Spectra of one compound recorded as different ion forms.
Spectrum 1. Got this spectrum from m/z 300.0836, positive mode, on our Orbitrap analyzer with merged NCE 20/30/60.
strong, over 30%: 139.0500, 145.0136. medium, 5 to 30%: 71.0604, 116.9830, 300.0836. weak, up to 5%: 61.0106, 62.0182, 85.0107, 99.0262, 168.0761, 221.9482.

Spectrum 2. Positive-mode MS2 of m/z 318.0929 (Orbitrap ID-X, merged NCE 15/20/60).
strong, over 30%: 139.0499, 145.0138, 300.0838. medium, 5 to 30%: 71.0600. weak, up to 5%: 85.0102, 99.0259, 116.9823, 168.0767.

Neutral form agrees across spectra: 317.0869 from 300.0836 as [M+H-H2O]+, 317.0856 from 318.0929 as [M+H]+.
1. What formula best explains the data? C12H19N3O3S2
2. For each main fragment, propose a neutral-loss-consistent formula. from the [M+H]+ precursor, 300.0838 C12H18N3O2S2+; 145.0138 C6H9S2+; 139.0499 C6H7N2O2+; 99.0259 C5H7S+; 71.0600 C3H7N2+
3. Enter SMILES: COc1nn(C)cc1C(=O)NCC1(O)CSCCSC1
